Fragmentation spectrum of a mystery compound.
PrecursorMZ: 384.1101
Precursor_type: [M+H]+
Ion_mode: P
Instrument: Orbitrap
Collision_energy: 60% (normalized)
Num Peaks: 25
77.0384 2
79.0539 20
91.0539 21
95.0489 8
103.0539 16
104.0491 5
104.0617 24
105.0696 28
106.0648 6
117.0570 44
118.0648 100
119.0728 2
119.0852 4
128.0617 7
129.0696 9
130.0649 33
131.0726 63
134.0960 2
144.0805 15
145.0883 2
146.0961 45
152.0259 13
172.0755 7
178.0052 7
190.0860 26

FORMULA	C20H18ClN3O3
SMILES	CC(NC(=O)c1cc2cc(Cl)ccc2[nH]1)c1cccc(N2CCOC2=O)c1
